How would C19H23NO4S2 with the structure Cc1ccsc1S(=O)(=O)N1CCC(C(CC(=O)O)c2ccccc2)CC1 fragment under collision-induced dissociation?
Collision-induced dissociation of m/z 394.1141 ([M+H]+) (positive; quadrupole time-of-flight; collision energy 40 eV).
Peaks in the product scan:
```text
82.066	141 "C5H8N+"
85.011	54 "C4H5S+"
91.055	35 "C7H7+"
97.011	100 "C5H5S+"
113.006	191
129.071	80 "C10H9+"
155.087	64 "C12H11+"
158.097	71 "C11H12N+"
160.973	999 "C5H5O2S2+"
172.113	53 "C12H14N+"
174.129	60 "C12H16N+"
188.144	60 "C13H18N+"
198.129	43 "C14H16N+"
214.123	42 "C14H16NO+"
232.134	51 "C14H18NO2+"
```
Ion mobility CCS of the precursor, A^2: 188.0
